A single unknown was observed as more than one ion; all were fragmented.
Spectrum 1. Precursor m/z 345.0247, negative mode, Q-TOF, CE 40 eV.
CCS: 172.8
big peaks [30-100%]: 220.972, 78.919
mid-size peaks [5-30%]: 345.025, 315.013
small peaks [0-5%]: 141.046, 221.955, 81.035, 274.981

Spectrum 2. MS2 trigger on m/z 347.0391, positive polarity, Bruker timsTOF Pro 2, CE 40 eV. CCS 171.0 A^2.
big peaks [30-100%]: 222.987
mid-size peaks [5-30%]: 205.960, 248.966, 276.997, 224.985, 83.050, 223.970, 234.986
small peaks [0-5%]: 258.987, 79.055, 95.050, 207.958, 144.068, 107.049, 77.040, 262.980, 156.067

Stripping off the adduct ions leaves 346.0320 from 345.0247 as [M-H]-, 346.0318 from 347.0391 as [M+H]+.
1. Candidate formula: C16H15BrN2O2
2. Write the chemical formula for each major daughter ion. from the [M+H]+ precursor, 276.997 C12H10BrN2O+, 248.966 C10H6BrN2O+, 222.987 C9H8BrN2+, 205.960 C9H5BrN+, 83.050 C5H7O+
3. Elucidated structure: O=C(Nc1nccc2cc(Br)ccc12)C1CC12CCOC2
